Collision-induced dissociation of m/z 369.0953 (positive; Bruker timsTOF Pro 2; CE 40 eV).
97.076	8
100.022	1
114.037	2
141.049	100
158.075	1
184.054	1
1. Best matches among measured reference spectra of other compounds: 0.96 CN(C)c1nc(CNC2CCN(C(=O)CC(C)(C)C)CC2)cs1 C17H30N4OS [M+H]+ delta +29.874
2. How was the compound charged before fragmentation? [M+H]+
3. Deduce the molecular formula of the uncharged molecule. C16H18ClFN4OS
4. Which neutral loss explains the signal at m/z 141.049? C10H10ClFN2O
5. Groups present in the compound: urea, benzene ring, thiazole, aryl fluoride, aryl chloride
6. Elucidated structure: CN(C)c1nc(CNC(=O)NC2CC2c2ccc(Cl)c(F)c2)cs1
